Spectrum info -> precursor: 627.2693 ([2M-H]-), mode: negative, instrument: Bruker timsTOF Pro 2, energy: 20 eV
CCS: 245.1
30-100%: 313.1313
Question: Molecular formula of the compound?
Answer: C16H18N4O3
Question: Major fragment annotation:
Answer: 313.1313 C16H17N4O3-
